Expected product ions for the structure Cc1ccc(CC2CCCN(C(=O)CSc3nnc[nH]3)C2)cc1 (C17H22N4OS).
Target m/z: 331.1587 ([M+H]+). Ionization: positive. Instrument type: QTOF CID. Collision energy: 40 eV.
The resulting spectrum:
- abundant [30-100%]: 190.1599 [C13H20N+] 114.0124 [C3H4N3S+] 105.0702 [C8H9+]
- less abundant [5-30%]: 142.0075 [C4H4N3OS+] 131.0861 [C10H11+] 119.0855 [C9H11+]
- low abundance [0-5%]: 234.1317 [C14H20NS+] 188.1439 [C13H18N+] 173.1333 [C13H17+] 145.1014 [C11H13+] 70.0400 [C2H4N3+]
CCS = 179.4
